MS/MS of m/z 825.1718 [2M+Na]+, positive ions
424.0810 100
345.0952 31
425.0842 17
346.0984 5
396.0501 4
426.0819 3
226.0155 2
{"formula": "C18H18F3NO4S", "rdbe": "9", "instrument": "Bruker timsTOF Pro 2", "collision_energy": "60 eV", "ccs": "260.6"}
